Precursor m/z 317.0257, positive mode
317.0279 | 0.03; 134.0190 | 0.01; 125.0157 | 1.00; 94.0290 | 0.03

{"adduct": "[M+H]+", "neutral_mass": "316.0186", "formula": "C14H9ClN4OS", "fragments": "125.0157 C7H6Cl+", "diagnostic_ions": "125.0157 = chlorobenzyl", "smiles": "Clc1ccc(Cc2nn3c(-c4ccco4)nnc3s2)cc1", "instrument": "Orbitrap ID-X", "collision_energy": "45% (normalized)"}
